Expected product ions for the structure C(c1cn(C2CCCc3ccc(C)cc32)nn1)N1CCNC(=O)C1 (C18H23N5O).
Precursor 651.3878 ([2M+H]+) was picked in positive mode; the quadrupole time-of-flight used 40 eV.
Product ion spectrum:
#Ion m/z	Relative intensity	label
182.1053	1.00	C7H12N5O+
145.1025	0.86	C11H13+
154.1099	0.16	C6H12N5+
137.0695	0.07
101.0709	0.07	C4H9N2O+
83.0590	0.06	C4H7N2+
97.0776	0.05	C5H9N2+
Ion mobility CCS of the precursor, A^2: 252.1
